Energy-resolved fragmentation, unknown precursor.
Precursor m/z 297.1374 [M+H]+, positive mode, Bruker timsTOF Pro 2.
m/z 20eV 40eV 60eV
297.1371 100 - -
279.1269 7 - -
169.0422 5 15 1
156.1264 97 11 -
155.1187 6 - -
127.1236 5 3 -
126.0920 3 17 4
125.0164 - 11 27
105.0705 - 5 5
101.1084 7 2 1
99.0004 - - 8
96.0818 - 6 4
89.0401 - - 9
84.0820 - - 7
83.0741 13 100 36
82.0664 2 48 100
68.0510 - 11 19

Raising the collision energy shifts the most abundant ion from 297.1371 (C15H22ClN2O2+) to 82.0664 (C5H8N+).
- Fragment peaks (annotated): 169.0422 C9H10ClO+, 156.1264 C8H16N2O+, 126.0920 C7H12NO+, 125.0164 C7H6Cl+, 83.0741 C5H9N+, 82.0664 C5H8N+, 68.0510 C4H6N+
- what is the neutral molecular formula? C15H21ClN2O2
- Connectivity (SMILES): c1(Cl)ccc(OC(C)C(=O)N2CCC(CN)C2)c(C)c1
- Substance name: 1-[3-(aminomethyl)pyrrolidin-1-yl]-2-(4-chloro-2-methylphenoxy)propan-1-one
